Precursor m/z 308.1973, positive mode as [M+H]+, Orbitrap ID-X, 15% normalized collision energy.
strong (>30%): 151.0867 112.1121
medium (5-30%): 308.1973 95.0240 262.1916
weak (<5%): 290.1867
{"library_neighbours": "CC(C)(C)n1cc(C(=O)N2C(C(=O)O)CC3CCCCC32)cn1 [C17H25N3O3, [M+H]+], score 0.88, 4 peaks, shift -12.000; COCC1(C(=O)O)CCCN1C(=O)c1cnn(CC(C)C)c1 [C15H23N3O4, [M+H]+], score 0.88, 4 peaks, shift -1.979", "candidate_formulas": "C9H25N9OS (-0.8 ppm), C16H25N3O3 (+1.4 ppm), C14H27F2N3S (+2.1 ppm), C14H30NO4P (-4.0 ppm), C11H26ClN7O (+4.2 ppm); 8 CHNOPSFCl formulas within 5 ppm", "formula": "C16H25N3O3", "fragments": "262.1916 C15H24N3O+; 151.0867 C8H11N2O+; 112.1121 C7H14N+; 95.0240 C4H3N2O+", "smiles": "OC(=O)C1(NC(=O)c2cnn(C(C)(C)C)c2)CCCCCC1"}
